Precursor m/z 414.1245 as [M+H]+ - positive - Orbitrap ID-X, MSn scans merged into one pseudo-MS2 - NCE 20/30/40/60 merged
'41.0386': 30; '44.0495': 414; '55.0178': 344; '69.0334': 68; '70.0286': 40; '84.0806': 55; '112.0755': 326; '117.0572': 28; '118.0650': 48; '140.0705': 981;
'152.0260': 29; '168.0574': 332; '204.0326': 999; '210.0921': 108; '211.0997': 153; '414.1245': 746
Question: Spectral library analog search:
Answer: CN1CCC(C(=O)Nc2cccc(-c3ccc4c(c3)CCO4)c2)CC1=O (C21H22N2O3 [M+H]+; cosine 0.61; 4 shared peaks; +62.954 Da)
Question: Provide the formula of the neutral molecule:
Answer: C18H24ClN3O4S
Question: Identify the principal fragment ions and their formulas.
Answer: 204.0326 C7H10NO4S+, 140.0705 C7H10NO2+, 44.0495 C2H6N+
Question: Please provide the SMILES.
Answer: Cc1ccc(Cl)cc1N1CCN(S(=O)(=O)CCN2C(=O)CCCC2=O)CC1
